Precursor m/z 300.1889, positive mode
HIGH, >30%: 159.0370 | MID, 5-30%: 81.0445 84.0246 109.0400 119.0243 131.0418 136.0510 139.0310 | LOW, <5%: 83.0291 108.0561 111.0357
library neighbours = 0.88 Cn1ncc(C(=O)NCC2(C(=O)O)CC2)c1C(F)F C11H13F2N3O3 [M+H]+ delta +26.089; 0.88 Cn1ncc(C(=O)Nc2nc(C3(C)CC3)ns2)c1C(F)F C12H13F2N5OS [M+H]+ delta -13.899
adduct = [M+H]+
neutral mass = 299.1809
formula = C15H23F2N3O
fragments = 159.0370 C6H5F2N2O+; 139.0310 C6H4FN2O+; 136.0510 C6H6N3O+; 119.0243 C6H3N2O+; 109.0400 C5H5N2O+
smiles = Cn1ncc(C(=O)N2CC(C)(C)CCC2(C)C)c1C(F)F
instrument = Bruker timsTOF Pro 2
collision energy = 60 eV
ccs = 164.2
